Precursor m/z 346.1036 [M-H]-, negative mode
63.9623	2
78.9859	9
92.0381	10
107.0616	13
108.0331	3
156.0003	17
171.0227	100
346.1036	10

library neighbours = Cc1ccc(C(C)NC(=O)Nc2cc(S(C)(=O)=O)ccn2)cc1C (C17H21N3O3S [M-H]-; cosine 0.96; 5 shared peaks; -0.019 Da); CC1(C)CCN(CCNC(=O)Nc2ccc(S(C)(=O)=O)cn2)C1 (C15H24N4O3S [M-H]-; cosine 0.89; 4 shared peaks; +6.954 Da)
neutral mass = 347.1115
formula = C14H19F2N3O3S
smiles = CS(=O)(=O)c1ccnc(NC(=O)NCCC2CCC(F)(F)C2)c1
instrument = Orbitrap ID-X
collision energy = NCE 20/30/60 merged
